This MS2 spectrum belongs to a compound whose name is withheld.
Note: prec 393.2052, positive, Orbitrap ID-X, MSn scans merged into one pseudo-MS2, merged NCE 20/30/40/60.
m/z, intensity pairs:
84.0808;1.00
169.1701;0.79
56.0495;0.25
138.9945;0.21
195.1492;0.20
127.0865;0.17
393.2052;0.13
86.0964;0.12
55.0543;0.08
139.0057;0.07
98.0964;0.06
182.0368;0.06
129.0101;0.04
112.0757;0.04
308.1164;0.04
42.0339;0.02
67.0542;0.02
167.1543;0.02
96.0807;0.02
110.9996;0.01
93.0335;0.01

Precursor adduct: [M+H]+. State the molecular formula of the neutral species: C20H29ClN4O2. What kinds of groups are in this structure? amide; tertiary amine; urea; benzene ring; piperidine; pyrrolidine; aryl chloride. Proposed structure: O=C(NCCNC(=O)N1CCCC1CN1CCCCC1)c1ccccc1Cl.
